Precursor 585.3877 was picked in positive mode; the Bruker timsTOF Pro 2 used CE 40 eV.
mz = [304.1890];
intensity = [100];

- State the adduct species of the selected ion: [2M+Na]+
- Exact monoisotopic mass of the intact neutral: 281.1991
- Molecular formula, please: C16H27NO3
- Composition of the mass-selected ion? C32H54N2NaO6+
- What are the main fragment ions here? 304.1890 C16H27NNaO3+
